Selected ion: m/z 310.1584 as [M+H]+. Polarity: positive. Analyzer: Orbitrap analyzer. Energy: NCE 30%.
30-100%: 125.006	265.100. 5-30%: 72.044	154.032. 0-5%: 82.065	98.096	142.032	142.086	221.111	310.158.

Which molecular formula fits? C15H23N3O2S. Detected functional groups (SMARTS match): amide, urea, piperidine, thiophene. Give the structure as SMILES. Cc1csc(C(=O)NCC2CCN(C(=O)N(C)C)CC2)c1.
